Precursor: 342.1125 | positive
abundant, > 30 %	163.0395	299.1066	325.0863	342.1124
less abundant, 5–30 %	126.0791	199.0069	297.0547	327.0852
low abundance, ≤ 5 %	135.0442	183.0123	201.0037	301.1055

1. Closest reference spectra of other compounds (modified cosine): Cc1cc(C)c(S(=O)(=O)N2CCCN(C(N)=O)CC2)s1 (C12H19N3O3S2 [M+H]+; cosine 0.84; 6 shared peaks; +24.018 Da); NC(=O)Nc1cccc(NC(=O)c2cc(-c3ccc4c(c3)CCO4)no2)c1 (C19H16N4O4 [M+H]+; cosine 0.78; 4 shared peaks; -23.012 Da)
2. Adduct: [M+H]+
3. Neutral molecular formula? C14H19N3O5S
4. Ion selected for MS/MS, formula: C14H20N3O5S+
5. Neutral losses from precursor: H3N (ammonia) to 325.0863, CHNO (isocyanic acid) to 299.1066
6. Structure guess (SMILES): NC(=O)N1CCCN(S(=O)(=O)c2ccc3c(c2)OCCO3)CC1
7. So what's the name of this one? 4-(2,3-dihydro-1,4-benzodioxine-6-sulfonyl)-1,4-diazepane-1-carboxamide
8. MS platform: Bruker timsTOF Pro 2
9. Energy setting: 20 eV
10. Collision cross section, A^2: 174.7
